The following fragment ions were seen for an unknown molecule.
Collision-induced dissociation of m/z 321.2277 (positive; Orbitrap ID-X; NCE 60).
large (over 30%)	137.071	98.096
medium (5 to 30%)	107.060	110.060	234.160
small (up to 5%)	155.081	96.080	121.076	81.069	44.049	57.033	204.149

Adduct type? [M+H]+. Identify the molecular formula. C17H28N4O2. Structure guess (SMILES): C1CCN(Cc2n[nH]c3c2COCC3)C(CN2CCOCC2)C1.
